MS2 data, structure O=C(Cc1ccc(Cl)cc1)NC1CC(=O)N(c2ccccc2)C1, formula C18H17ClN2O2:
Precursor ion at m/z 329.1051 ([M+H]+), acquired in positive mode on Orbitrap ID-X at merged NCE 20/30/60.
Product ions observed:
# large
160.0755 [C10H10NO+]
# medium
104.0492 [C7H6N+], 117.0571 [C8H7N+], 132.0806 [C9H10N+], 329.1051 [C18H18ClN2O2+]
# small
118.0649 [C8H8N+], 177.1022 [C10H13N2O+]
